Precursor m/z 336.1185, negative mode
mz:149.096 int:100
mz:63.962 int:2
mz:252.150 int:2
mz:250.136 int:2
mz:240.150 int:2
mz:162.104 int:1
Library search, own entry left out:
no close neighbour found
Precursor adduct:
[M-H]-
Which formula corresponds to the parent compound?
C16H20FN3O2S
Which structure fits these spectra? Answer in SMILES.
Cc1ccc(CS(=O)(=O)Nc2cc(C3CCCC3)[nH]n2)c(F)c1
MS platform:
Bruker timsTOF Pro 2
Energy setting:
40 eV
CCS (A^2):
189.8
